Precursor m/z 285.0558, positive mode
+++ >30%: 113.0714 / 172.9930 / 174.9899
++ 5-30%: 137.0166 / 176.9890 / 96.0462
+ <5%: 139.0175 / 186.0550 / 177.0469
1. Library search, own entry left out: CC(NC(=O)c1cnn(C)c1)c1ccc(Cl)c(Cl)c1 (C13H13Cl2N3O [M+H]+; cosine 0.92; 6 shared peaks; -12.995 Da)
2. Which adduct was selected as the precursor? [M+H]+
3. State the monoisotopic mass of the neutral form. 284.0483
4. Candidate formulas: C13H14Cl2N2O (+0.7 ppm), C14H11F3OS (+0.9 ppm), C10H18FO2PS2 (+5.4 ppm); 50 CHNOPSFCl formulas within 10 ppm
5. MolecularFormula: C13H14Cl2N2O
6. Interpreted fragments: 172.9930 C8H7Cl2+, 137.0166 C8H6Cl+, 113.0714 C5H9N2O+, 96.0462 C5H6NO+
7. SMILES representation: Cc1cc(CNC(C)c2ccc(Cl)cc2Cl)no1
8. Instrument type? Bruker timsTOF Pro 2
9. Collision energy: 20 eV
10. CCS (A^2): 163.6
